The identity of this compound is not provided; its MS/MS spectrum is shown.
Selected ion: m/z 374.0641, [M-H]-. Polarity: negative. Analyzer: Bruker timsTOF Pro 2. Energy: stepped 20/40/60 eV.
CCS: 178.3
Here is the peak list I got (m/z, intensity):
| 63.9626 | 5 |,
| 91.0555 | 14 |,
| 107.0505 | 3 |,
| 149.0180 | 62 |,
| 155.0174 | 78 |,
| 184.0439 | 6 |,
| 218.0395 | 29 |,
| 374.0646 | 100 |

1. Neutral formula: C17H17N3O3S2
2. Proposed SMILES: Cc1ccc(S(=O)(=O)N(C)CC(=O)Nc2nc3ccccc3s2)cc1
